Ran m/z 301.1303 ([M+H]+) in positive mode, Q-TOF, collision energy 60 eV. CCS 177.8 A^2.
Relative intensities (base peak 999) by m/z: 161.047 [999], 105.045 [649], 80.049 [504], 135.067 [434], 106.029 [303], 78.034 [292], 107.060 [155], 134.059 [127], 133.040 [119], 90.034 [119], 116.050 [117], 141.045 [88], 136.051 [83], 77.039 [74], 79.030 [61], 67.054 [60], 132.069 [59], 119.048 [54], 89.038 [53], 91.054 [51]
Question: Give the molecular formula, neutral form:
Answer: C15H16N4O3
Question: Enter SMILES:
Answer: O=C(O)C1(C(=O)Nc2ccc3[nH]nnc3c2)CC2(CCC2)C1
